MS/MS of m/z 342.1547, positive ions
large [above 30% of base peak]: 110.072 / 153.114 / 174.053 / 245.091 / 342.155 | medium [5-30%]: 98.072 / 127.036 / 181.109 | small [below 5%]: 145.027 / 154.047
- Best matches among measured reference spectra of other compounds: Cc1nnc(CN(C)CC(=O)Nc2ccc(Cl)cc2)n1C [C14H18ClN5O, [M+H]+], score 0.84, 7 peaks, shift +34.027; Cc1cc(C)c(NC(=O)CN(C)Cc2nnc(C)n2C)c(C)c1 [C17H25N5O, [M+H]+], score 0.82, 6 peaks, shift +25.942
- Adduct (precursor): [M+H]+
- Which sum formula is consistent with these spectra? C15H18F3N5O
- Fragment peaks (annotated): 245.091 C11H12F3N2O+; 181.109 C8H13N4O+; 174.053 C8H7F3N+; 145.027 C7H4F3+; 98.072 C4H8N3+
- Identify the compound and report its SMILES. Cc1nnc(CN(C)CC(=O)Nc2cccc(C(F)(F)F)c2)n1C
- Instrument: Bruker timsTOF Pro 2
- Which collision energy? 20/40/60 eV combined
- Collision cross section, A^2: 170.6
